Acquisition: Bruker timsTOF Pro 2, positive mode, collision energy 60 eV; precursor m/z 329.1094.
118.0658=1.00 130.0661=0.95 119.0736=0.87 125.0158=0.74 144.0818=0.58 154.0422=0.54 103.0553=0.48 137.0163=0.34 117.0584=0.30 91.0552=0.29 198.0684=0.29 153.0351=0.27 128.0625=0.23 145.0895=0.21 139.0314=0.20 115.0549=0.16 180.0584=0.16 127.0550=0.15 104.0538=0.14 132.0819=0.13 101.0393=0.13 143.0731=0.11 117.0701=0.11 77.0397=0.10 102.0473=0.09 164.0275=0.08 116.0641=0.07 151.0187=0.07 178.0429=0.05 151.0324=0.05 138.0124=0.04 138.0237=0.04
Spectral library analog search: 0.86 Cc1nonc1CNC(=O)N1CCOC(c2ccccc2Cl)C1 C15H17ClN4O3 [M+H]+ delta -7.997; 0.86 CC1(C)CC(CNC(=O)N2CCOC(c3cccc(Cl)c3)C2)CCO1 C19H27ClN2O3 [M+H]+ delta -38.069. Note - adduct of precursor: [M+H]+. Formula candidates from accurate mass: C15H21ClN2O2S (+2.7 ppm), C13H17FN4O3S (+4.8 ppm), C11H21ClN2O7 (-4.9 ppm), C12H16F4N2O4 (-7.6 ppm); 73 CHNOPSFCl formulas within 10 ppm. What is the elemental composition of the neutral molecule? C15H21ClN2O2S. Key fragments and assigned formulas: 130.0661 C9H8N+; 119.0736 C8H9N+; 118.0658 C8H8N+. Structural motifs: amide, primary amine, thioether, benzene ring, morpholine, aryl chloride. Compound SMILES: CSCCC(N)C(=O)N1CCOC(c2ccccc2Cl)C1.
